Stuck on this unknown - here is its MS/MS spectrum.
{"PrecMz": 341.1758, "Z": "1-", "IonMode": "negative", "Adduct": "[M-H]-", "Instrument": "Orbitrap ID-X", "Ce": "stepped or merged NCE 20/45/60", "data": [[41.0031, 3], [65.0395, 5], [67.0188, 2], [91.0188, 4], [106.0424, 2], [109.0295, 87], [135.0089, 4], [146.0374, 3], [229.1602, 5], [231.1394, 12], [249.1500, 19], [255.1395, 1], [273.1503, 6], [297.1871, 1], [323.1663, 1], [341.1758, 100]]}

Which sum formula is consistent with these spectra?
C21H26O4
Putative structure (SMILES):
O=C(CCCCCCCCc1ccc(O)cc1)c1c(O)cccc1O
Library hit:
Malabaricone B
